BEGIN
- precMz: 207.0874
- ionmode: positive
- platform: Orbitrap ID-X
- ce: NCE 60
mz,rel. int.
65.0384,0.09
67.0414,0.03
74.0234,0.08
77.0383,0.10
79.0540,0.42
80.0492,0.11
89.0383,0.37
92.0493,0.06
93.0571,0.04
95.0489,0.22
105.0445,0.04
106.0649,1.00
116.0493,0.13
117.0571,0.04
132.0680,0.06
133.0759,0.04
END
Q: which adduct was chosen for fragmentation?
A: [M+H]+
Q: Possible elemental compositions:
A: C9H18OS2 (+1.0 ppm), C9H10N4O2 (-1.2 ppm)
Q: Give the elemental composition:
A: C9H10N4O2
Q: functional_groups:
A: carboxylic acid; primary amine; benzene ring
Q: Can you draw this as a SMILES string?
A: [N-]=[N+]=Nc1ccc(CC(N)C(=O)O)cc1
Q: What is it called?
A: 4-Azido-L-phenylalanine
